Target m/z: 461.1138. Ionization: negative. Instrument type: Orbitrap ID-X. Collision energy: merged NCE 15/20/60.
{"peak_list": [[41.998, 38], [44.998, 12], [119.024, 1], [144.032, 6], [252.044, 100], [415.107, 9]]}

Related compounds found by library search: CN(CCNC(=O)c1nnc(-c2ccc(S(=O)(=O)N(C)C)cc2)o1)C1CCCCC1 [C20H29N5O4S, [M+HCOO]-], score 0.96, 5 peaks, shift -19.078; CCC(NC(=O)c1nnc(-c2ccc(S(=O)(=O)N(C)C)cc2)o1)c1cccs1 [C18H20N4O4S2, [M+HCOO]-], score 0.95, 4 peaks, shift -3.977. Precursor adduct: [M+HCOO]-. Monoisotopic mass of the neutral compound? 416.1154. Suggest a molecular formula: C19H20N4O5S. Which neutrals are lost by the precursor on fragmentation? CH2O2 (formic acid from the adduct) to 415.107. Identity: 5-[4-(DIMETHYLSULFAMOYL)PHENYL]-N-[(2-METHOXYPHENYL)METHYL]-1,3,4-OXADIAZOLE-2-CARBOXAMIDE. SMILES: COc1ccccc1CNC(=O)c1nnc(-c2ccc(S(=O)(=O)N(C)C)cc2)o1.
